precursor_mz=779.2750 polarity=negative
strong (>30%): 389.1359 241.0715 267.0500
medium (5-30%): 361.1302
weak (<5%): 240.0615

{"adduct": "[2M-H]-", "formula": "C18H17F3N6O", "fragments": "267.0500 C11H6F3N4O-", "smiles": "C#CCCC1(CCC(=O)Nc2cc(-c3n[nH]c(C)n3)cc(C(F)(F)F)c2)N=N1", "instrument": "Bruker timsTOF Pro 2", "collision_energy": "stepped 20/40/60 eV", "ccs": "275.5"}
